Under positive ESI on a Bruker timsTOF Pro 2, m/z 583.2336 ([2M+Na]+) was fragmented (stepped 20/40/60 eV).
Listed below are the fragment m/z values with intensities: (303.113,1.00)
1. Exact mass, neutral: 280.1223
2. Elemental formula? C14H17FN2O3
